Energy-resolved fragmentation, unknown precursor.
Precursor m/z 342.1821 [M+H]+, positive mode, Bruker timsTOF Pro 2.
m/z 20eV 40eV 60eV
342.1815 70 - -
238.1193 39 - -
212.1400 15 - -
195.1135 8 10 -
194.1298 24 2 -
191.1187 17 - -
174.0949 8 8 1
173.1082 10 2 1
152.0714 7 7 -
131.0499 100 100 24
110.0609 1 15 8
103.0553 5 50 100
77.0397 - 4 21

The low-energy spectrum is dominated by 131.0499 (C9H7O+), the high-energy spectrum by 103.0553 (C8H7+).
1. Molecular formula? C19H23N3O3
2. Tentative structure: Cc1noc(C)c1CCC(=O)N1CCNC(=O)CC1c1ccccc1
